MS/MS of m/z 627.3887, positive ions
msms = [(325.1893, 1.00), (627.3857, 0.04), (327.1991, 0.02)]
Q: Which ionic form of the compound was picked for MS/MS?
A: [2M+Na]+
Q: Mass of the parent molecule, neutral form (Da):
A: 302.1994
Q: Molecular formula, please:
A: C18H26N2O2
Q: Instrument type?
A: Bruker timsTOF Pro 2
Q: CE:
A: 20 eV
Q: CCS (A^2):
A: 245.1
